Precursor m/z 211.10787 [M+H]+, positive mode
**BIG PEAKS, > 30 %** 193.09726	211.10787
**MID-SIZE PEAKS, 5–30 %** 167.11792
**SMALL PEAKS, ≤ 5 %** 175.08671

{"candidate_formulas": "C10H14N2O3 (+0.7 ppm), C8H16F2N2S (+1.7 ppm), C5H15ClN6O (+4.8 ppm); 4 CHNOPSFCl formulas within 5 ppm", "formula": "C10H14N2O3", "fragments": "193.09726 C10H13N2O2+; 167.11792 C9H15N2O+", "neutral_losses": "H2O (water) to 193.09726; CO2 (carbon dioxide) to 167.11792", "rdbe": "5", "groups": "carboxylic acid, imidazole", "smiles": "Cn1ccnc1C1OCCCC1C(=O)O", "instrument": "Orbitrap ID-X", "collision_energy": "NCE 20%"}
